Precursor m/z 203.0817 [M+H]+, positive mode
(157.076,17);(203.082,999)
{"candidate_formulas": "C11H10N2O2 (+1.0 ppm), C6H13F3N2S (-3.6 ppm), C8H11FN2O3 (-4.7 ppm); 4 CHNOPSFCl formulas within 5 ppm", "formula": "C11H10N2O2", "rdbe": "8", "smiles": "Cn1cc(-c2ccccc2)nc1C(=O)O", "instrument": "Orbitrap ID-X", "collision_energy": "20% (normalized)"}
